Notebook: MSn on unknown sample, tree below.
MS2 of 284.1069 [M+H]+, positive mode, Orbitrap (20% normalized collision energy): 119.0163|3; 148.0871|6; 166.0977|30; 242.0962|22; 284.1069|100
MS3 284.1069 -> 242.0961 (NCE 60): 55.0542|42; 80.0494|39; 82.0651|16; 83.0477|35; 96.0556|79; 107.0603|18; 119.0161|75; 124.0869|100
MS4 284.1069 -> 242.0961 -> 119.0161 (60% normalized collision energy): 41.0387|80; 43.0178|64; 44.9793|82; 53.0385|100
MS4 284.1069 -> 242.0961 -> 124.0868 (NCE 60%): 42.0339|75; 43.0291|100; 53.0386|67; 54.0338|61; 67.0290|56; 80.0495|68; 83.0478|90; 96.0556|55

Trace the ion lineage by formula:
C12H18N3O3S+ -(C2H2O)-> C10H16N3O2S+ -(C6H9N3)-> C4H7O2S+
C12H18N3O3S+ -(C2H2O)-> C10H16N3O2S+ -(C4H6O2S)-> C6H10N3+
Q: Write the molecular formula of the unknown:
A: C12H17N3O3S
Q: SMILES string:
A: CC(=O)Nc1cc(C2CC2)nn1C1CCS(=O)(=O)C1
